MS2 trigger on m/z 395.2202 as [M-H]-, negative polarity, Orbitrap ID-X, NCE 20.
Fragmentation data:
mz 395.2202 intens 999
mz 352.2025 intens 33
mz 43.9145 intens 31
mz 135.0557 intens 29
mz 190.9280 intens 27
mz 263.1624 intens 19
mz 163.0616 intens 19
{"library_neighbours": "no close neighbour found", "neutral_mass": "396.2274", "formula": "C21H28N6O2", "precursor_ion": "C21H27N6O2-", "groups": "amide, benzene ring, piperidine", "smiles": "C1(C(=O)NC2CCN(C(=O)CCc3ccccc3)CC2)CCc2nnnn2CC1", "name": "N-[1-(3-phenylpropanoyl)piperidin-4-yl]-5H,6H,7H,8H,9H-[1,2,3,4]tetrazolo[1,5-a]azepine-7-carboxamide"}
